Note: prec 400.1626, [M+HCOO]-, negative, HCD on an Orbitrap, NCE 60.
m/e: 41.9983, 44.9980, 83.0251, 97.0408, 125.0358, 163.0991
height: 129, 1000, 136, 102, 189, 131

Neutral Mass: 355.1644
Formula: C18H21N5O3
Fragments: 163.0991 C8H11N4-, 125.0358 C5H5N2O2-, 97.0408 C4H5N2O-, 83.0251 C3H3N2O-, 41.9983 CNO-
Groups: amide; methoxy; benzene ring
Smiles: COc1ccccc1C(=O)NCC(=O)N1CCn2c(nnc2C2CC2)C1
